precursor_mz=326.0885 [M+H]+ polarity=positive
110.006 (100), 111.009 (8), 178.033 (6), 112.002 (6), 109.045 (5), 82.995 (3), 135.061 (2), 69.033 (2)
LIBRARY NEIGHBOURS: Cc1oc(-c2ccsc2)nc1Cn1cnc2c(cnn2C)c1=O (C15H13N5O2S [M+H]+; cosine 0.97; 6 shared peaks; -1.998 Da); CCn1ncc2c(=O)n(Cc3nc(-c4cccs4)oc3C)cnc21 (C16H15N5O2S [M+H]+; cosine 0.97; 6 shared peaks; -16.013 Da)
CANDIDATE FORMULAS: C15H19NO3S2 (+1.8 ppm), C12H12FN5O5 (-3.1 ppm), C10H20ClN5OS2 (+4.4 ppm), C7H15F4N5O3S (-6.0 ppm), C10H17F2N5OS2 (-9.3 ppm); 64 CHNOPSFCl formulas within 10 ppm
FORMULA: C15H19NO3S2
PRECURSOR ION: C15H20NO3S2+
FRAGMENTS: 178.033 C9H8NOS+, 110.006 C5H4NS+
SMILES: Cc1oc(-c2ccsc2)nc1CS(=O)CC1CCCCO1
INSTRUMENT: Bruker timsTOF Pro 2
COLLISION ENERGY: 60 eV
CCS: 173.3
